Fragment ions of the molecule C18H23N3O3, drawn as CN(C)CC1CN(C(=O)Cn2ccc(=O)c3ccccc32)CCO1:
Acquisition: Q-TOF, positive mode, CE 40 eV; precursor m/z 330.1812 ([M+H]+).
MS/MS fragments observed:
#Product m/z  Rel. Int.  Ion
130.066  6  C9H8N+
145.134  13  C7H17N2O+
158.061  24  C10H8NO+
185.129  4  C9H17N2O2+
186.056  100  C11H8NO2+
Ion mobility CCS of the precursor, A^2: 166.7
